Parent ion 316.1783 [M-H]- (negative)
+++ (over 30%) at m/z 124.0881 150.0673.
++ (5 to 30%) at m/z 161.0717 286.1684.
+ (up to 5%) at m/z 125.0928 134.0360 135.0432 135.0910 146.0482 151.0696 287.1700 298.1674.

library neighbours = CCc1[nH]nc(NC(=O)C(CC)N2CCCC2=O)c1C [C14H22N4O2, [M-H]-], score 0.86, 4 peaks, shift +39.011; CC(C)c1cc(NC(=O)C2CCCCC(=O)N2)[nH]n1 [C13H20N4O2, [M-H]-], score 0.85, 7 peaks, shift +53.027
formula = C16H23N5O2
fragments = 286.1684 C15H20N5O-; 161.0717 C9H9N2O-; 150.0673 C7H8N3O-; 134.0360 C6H4N3O-; 124.0881 C6H10N3-
neutral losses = CH2O (formaldehyde) to 286.1684
groups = amide, pyrazole
smiles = Cc1c(C2OCCC2C(=O)Nc2cc(C(C)C)n[nH]2)cnn1C
name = (2S,3S)-2-(1,5-dimethyl-1H-pyrazol-4-yl)-N-[3-(propan-2-yl)-1H-pyrazol-5-yl]oxolane-3-carboxamide
instrument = Bruker timsTOF Pro 2
collision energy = 40 eV
ccs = 183.3
